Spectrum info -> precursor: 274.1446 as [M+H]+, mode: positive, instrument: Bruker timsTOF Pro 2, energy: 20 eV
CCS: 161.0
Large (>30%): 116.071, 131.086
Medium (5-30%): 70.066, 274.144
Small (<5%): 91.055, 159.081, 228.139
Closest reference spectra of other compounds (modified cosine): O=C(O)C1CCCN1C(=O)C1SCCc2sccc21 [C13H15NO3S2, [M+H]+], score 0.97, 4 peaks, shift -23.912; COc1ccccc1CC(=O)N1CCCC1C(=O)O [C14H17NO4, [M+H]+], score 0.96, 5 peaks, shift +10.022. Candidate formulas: C13H20FNO4 (-1.1 ppm), C8H21ClFN5O2 (+2.0 ppm), C16H19NO3 (+3.0 ppm), C11H19F4NO2 (+7.8 ppm); 14 CHNOPSFCl formulas within 10 ppm. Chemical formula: C16H19NO3. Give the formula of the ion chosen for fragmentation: C16H20NO3+. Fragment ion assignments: 131.086 C10H11+; 116.071 C5H10NO2+; 70.066 C4H8N+. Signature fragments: 70.066 = pyrrolinium (proline/pyrrolidine immonium). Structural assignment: O=C(O)C1CCCN1C(=O)C1CCc2ccccc2C1.
